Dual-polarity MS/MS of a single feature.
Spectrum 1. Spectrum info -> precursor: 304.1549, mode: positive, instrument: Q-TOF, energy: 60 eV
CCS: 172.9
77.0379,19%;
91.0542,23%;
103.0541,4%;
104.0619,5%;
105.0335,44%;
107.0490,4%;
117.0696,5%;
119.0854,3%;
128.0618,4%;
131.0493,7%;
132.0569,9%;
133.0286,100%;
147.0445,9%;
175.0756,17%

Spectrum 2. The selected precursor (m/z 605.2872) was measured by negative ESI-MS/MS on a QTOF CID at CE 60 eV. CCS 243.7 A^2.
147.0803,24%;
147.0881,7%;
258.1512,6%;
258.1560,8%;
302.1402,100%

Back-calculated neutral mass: 303.1476 from 304.1549 as [M+H]+, 303.1472 from 605.2872 as [2M-H]-.
{"formula": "C17H21NO4", "fragments": "from the [2M-H]- precursor, 302.1402 C17H20NO4-, 258.1512 C16H20NO2-, 147.0803 C10H11O-", "smiles": "CC1(C)COc2c(C(=O)N3CCC(C(=O)O)CC3)cccc21"}
